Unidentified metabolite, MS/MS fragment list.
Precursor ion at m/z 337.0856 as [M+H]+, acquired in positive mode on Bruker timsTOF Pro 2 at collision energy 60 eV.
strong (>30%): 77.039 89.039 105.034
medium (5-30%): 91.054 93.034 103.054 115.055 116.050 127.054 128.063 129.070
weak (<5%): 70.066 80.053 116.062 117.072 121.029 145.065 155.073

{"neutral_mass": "336.0780", "fragments": "116.050 C8H6N+; 77.039 C6H5+", "diagnostic_ions": "77.039 = phenyl", "formula": "C15H16N2O5S", "smiles": "C=CCN(CC(=O)O)S(=O)(=O)c1nc(C)oc1-c1ccccc1"}
